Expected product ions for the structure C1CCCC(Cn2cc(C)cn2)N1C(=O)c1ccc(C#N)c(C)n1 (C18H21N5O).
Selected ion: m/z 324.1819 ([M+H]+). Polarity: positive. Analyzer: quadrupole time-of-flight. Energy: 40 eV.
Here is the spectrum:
90.034 <3>
96.081 <2>
97.089 <2>
117.045 <100>
119.061 <3>
124.076 <6>
135.056 <3>
145.040 <23>
186.103 <2>
214.134 <13>
242.129 <97>
